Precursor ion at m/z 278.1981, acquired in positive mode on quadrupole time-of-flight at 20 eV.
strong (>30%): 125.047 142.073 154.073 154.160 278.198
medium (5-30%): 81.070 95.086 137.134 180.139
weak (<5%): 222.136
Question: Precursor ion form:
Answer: [M+H]+
Question: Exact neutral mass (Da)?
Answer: 277.1903
Question: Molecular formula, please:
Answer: C14H23N5O
Question: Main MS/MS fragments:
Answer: 180.139 C11H18NO+; 154.160 C10H20N+; 154.073 C5H8N5O+; 142.073 C4H8N5O+; 125.047 C4H5N4O+
Question: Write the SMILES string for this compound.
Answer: C(C)(C)C1N(C(=O)Nc2cn(C)nn2)CC12CCCC2
Question: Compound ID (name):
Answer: N-(1-methyl-1H-1,2,3-triazol-4-yl)-1-(propan-2-yl)-2-azaspiro[3.4]octane-2-carboxamide
